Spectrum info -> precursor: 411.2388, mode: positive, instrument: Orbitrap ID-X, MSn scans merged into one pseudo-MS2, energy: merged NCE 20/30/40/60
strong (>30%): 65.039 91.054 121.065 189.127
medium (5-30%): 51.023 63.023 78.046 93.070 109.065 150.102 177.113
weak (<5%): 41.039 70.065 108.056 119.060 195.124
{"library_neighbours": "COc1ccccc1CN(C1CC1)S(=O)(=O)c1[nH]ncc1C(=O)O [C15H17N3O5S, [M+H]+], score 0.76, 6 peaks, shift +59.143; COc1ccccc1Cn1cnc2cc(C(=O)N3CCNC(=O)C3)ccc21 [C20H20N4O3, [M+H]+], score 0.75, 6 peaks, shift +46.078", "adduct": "[M+H]+", "candidate_formulas": "C23H30N4O3 (-0.7 ppm), C19H34F3N2O2P (+1.3 ppm), C16H27FN10O2 (+3.1 ppm); 33 CHNOPSFCl formulas within 5 ppm", "formula": "C23H30N4O3", "rdbe": "11", "groups": "amide, lactam, methoxy, benzene ring, pyrazole", "smiles": "COc1ccccc1C1(C(=O)NC2CCCN(c3ccn(C)n3)C2=O)CCCCC1"}
